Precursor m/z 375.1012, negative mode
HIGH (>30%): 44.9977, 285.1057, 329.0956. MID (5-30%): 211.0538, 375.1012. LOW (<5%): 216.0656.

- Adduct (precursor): [M+HCOO]-
- Neutral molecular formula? C17H18N2O3S
- MS2 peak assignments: 329.0956 C17H17N2O3S-; 285.1057 C16H17N2OS-; 216.0656 C12H10NO3-; 211.0538 C9H11N2O2S-
- Annotation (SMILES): CC(O)(CNC(=O)NCc1cccs1)c1cc2ccccc2o1
- Instrument: Orbitrap ID-X
- Energy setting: NCE 15%
